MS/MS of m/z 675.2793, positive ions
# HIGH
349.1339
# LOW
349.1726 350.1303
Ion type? [2M+Na]+. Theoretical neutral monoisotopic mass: 326.1442. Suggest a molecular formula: C16H20F2N2O3. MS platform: Bruker timsTOF Pro 2. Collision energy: 40 eV. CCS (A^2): 239.9.
